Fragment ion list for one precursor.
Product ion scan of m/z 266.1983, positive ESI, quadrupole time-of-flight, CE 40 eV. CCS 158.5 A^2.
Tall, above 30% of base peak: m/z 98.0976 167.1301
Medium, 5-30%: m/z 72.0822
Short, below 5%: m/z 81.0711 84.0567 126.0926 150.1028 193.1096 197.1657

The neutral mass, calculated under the [M+H]+ assumption, is 266.1983 - 1.0073 = 265.1910 Da.
Considering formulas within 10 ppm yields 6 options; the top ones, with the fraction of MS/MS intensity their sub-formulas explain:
C10H24FN5O2 -1.4 ppm, 96%
C13H23N5O +2.9 ppm, 100%
C11H28N3O2P -3.4 ppm, 96%
C10H27N5OS -9.8 ppm, 52%
The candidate C13H23N5O wins on explained fragment intensity; error +2.9 ppm, RDBE 5.
Assigned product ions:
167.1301 C8H15N4+, loss of C5H9NO
98.0976 C6H12N+, loss of C7H12N4O
72.0822 C4H10N+, loss of C9H14N4O; valine immonium
All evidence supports C13H23N5O with the connectivity CC(C)C(N)C(=O)N1CCCC(Cn2cncn2)C1.
